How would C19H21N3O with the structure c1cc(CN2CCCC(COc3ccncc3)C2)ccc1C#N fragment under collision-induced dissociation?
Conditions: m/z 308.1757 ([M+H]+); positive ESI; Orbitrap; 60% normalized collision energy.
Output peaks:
> 30 %: m/z 116.0493 [C8H6N+]
5–30 %: m/z 159.0915 [C10H11N2+]; 213.1387 [C14H17N2+]
≤ 5 %: m/z 44.0494 [C2H6N+]; 55.0541 [C4H7+]; 89.0384 [C7H5+]; 96.0806 [C6H10N+]
